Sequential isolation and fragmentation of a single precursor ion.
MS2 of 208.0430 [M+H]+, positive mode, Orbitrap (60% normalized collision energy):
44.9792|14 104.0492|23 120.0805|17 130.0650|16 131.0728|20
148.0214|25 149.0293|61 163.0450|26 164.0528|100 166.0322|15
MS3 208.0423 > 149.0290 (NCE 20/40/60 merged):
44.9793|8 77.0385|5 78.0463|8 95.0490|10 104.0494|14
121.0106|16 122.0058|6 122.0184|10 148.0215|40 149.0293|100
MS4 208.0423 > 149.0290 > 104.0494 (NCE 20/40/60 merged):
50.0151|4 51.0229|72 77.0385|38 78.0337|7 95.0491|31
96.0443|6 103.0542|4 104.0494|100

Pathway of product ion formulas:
C10H10NO2S+ -(C2H3O2)-> C8H7NS+ -(CHS)-> C7H6N+
1. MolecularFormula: C10H9NO2S
2. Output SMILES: Cc1cc(C)c2cc(C(=O)O)sc2n1
